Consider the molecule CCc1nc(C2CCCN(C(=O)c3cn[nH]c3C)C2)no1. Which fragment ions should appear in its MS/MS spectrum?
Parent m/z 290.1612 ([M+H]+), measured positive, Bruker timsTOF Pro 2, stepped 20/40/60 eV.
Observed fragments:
strong (>30%): 109.040 [C5H5N2O+] 182.130 [C9H16N3O+]
medium (5-30%): 126.103 [C6H12N3+] 290.162 [C14H20N5O2+] 208.109 [C10H14N3O2+] 121.077 [C7H9N2+]
weak (<5%): 82.029 [C4H4NO+] 92.050 [C6H6N+] 109.077 [C6H9N2+]
CCS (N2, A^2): 165.5
